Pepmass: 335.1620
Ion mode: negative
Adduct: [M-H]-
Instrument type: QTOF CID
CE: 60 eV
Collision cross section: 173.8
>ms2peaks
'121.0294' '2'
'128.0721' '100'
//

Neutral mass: 336.1685
Candidate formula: C17H24N2O5
Contained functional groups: carboxylic acid; methoxy; urea; benzene ring; piperidine
Structure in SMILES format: COc1ccc(CCNC(=O)N2CCCC(C(=O)O)C2)c(OC)c1
Name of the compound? 1-{[2-(2,4-dimethoxyphenyl)ethyl]carbamoyl}piperidine-3-carboxylic acid
